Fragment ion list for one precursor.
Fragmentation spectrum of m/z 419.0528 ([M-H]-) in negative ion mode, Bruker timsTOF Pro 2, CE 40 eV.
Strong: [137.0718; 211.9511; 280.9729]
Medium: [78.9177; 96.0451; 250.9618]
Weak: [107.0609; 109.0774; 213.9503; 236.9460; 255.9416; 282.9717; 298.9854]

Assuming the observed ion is [M-H]-, M is 419.0528 + 1.0073 = 420.0601 Da.
Allowing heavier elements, C18H18BrFN4O2 fits at +0.9 ppm (RDBE 11).
With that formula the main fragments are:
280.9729 C11H7BrFN2O-, loss of C7H10N2O
250.9618 C10H5BrFN2-, loss of C8H12N2O2
211.9511 C8H4BrFN-, loss of C10H13N3O2
137.0718 C7H9N2O-, loss of C11H8BrFN2O
78.9177 Br-, loss of C18H17FN4O2; bromide
Possible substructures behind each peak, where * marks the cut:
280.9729 *CCN(*)C(=O)c1cc2c(F)cc(Br)cc2[nH]1
211.9511 *c1cc2c(F)cc(Br)cc2[nH]1
137.0718 *OCC(*)c1c(C)n[nH]c1C
Taken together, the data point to C1CN(C(=O)c2cc3c(F)cc(Br)cc3[nH]2)C(c2c(C)n[nH]c2C)CO1 (C18H18BrFN4O2).
FYI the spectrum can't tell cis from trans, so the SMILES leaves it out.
